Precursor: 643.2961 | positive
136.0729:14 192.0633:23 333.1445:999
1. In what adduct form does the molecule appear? [2M+Na]+
2. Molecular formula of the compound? C15H22N2O5
3. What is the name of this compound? 2-[(5-tert-butyl-1,2-oxazol-3-yl)formamido]-2-(oxan-3-yl)acetic acid
4. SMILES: CC(C)(C)c1cc(C(=O)NC(C(=O)O)C2CCCOC2)no1
5. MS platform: Bruker timsTOF Pro 2
6. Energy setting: 20/40/60 eV combined
7. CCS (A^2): 258.5
